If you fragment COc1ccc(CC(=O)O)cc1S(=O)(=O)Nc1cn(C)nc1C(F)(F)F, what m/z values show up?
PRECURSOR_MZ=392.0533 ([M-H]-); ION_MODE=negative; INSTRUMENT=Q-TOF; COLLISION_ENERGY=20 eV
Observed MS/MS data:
Large (over 30%): [333.039 348.063 [C13H13F3N3O3S-]]
Medium (5 to 30%): [316.037 [C12H9F3N3O2S-] 317.046]
Small (up to 5%): [168.999 316.047]
Collision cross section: 186.3
